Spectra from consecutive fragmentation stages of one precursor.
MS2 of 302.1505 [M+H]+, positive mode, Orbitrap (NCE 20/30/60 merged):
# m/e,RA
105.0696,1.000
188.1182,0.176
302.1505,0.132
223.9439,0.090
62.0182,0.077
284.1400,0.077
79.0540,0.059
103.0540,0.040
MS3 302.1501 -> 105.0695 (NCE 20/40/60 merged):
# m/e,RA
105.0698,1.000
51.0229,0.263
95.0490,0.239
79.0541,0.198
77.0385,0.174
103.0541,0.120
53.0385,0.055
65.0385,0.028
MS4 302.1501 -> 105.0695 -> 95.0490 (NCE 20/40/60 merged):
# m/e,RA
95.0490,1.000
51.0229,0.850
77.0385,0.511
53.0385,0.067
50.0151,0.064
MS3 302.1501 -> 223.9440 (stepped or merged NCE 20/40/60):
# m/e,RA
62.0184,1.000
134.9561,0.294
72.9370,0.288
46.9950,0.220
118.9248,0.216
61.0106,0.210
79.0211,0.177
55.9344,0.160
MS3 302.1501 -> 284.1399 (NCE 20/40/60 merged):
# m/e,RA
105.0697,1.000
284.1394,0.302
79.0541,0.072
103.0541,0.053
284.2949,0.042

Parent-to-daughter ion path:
C16H20N3O3+ -(C8H11N3O3)-> C8H9+
C16H20N3O3+ -(H2O)-> C16H18N3O2+
Q: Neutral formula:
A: C16H19N3O3
Q: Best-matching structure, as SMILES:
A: Cc1ccccc1Cn1ccc(NC(=O)CCCC(=O)O)n1
